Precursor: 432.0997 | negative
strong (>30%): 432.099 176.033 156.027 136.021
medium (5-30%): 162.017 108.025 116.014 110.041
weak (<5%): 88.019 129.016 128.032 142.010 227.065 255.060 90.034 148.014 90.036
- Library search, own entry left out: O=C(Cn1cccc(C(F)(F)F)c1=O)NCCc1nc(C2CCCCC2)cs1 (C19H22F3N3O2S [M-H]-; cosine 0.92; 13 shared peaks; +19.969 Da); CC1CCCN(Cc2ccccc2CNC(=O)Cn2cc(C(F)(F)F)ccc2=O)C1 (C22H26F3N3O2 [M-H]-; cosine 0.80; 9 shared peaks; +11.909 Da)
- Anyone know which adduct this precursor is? [M-H]-
- What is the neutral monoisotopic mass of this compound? 433.1072
- Candidate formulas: C21H18F3N3O2S (-0.5 ppm), C15H17F6N3O5 (-0.6 ppm), C16H16FN9O3S (-2.6 ppm), C12H21F6N3O5S (-8.4 ppm); 253 CHNOPSFCl formulas within 10 ppm
- Which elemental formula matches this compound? C21H18F3N3O2S
- Major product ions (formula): 176.033 C7H5F3NO-, 156.027 C7H4F2NO-, 136.021 C7H3FNO-
- Putative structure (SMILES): O=C(Cn1cccc(C(F)(F)F)c1=O)NC1CCCc2nc(-c3ccccc3)sc21
- Instrument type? Bruker timsTOF Pro 2
- CE: stepped 20/40/60 eV
- CCS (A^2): 202.7
